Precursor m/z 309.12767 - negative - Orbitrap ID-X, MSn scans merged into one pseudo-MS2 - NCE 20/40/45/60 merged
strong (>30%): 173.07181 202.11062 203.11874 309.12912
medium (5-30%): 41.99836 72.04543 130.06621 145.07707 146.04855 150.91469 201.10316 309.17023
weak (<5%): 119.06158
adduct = [M-H]-
neutral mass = 310.1351
fragments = 130.06621 C9H8N-, 72.04543 C3H6NO-, 41.99836 CNO-
diagnostic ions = 41.99836 = cyanate
formula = C15H22N2O3S
groups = amide, sulfonamide, benzene ring
name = 5-METHYL-1-PROPANOYL-N-PROPYL-2,3-DIHYDRO-1H-INDOLE-6-SULFONAMIDE
smiles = N1(C(=O)CC)CCc2cc(C)c(S(=O)(=O)NCCC)cc21
